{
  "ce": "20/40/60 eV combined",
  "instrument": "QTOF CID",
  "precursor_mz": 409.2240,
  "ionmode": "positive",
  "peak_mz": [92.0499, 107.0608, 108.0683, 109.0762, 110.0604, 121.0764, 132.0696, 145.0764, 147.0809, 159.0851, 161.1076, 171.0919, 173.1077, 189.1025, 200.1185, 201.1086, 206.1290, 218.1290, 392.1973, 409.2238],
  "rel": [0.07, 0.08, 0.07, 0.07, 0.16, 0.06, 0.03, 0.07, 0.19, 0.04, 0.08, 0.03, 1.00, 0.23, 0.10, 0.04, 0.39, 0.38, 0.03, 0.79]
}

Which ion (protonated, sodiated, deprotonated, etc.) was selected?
[M+H]+
Neutral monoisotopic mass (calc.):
408.2161
Precursor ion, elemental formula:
C23H29N4O3+
Formula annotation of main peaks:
218.1290 C12H16N3O+; 206.1290 C11H16N3O+; 173.1077 C11H13N2+
What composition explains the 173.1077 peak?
C11H13N2+
Product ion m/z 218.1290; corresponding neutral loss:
C11H13NO2
Molecular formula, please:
C23H28N4O3
Note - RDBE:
12
What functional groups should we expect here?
amide; methoxy; aniline nitrogen; benzene ring; pyridine; piperidine
Suggested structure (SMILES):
COc1ccc2c(c1)C(C(=O)NCc1cccnc1N1CCC(C(N)=O)CC1)CC2
